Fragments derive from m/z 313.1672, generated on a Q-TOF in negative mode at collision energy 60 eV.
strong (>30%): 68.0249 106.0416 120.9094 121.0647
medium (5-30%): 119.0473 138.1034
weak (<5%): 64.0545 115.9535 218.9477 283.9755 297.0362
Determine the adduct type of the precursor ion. [M-H]-
Which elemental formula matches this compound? C17H22N4O2
Write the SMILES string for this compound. CCc1ccc(C(=O)N2CCC(Cn3cncn3)CC2)c(O)c1
